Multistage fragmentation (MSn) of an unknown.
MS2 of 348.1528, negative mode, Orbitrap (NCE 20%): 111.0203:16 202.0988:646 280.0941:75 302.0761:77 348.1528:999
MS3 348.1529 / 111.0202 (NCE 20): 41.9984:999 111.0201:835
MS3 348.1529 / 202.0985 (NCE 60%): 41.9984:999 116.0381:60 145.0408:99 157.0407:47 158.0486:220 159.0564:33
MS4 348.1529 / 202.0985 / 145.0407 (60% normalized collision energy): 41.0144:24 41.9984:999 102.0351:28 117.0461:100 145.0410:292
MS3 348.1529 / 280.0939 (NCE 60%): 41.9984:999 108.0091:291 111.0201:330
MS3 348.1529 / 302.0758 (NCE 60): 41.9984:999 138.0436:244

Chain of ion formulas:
C18H20F2N3O2-, minus C7H8F2O gives C11H12N3O-, minus C3H7N gives C8H5N2O-
adduct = [M-H]-
formula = C18H21F2N3O2
smiles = CCN(Cc1nc2ccccc2c(=O)[nH]1)C(=O)C1CCC(F)(F)CC1
